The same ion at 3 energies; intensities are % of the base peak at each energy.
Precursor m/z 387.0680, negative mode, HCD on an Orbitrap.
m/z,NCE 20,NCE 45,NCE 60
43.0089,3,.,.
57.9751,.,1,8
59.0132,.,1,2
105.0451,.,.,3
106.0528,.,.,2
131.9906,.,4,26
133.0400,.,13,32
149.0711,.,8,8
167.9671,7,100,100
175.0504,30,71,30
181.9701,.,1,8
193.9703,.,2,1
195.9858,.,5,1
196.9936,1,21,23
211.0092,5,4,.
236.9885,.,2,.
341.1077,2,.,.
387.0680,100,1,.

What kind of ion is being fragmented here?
[M-H]-
Major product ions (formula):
133.0400 C7H5N2O-; 131.9906 C7H2NS-
Top-ranked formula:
C18H17ClN4O2S
Structure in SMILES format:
CC(=O)Nc1ccc(NC(=O)CN(C)c2nc3c(Cl)cccc3s2)cc1
